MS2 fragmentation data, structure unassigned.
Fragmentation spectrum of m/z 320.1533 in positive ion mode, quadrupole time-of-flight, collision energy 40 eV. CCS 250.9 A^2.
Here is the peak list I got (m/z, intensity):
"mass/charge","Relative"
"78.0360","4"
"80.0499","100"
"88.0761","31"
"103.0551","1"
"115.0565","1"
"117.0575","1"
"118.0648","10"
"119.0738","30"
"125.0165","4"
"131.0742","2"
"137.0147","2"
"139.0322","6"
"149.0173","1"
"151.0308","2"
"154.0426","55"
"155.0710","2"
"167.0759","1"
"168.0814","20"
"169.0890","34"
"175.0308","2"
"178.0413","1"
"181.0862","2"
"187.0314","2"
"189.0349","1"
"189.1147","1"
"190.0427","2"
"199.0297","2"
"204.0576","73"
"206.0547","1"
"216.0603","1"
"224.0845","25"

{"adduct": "[M+H]+", "fragments": "204.0576 C12H11ClN+, 154.0426 C8H9ClN+, 80.0499 C5H6N+", "formula": "C17H22ClN3O", "rdbe": "8", "groups": "secondary amine, tertiary amine, benzene ring, morpholine, aryl chloride", "smiles": "Clc1ccc(C(CNCc2cc[nH]c2)N2CCOCC2)cc1"}
